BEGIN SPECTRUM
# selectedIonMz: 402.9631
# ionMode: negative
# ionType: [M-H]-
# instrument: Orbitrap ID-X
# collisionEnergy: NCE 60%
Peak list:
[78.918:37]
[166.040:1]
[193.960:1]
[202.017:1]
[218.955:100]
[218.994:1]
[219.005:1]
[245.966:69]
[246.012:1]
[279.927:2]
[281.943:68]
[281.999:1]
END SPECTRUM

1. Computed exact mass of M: 403.9709
2. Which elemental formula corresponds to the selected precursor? C13H13BrClN4O2S-
3. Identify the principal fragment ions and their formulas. 281.943 C10H6BrClN3-, 245.966 C10H5BrN3-, 78.918 Br-
4. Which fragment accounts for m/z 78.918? Br-
5. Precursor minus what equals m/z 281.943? C3H7NO2S
6. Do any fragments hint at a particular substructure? 78.918 = bromide
7. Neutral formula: C13H14BrClN4O2S
8. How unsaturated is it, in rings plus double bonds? 8
9. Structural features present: sulfonamide, benzene ring, pyrimidine, aryl chloride, aryl bromide
10. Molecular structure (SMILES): CCCNS(=O)(=O)Nc1ncnc(Cl)c1-c1ccc(Br)cc1
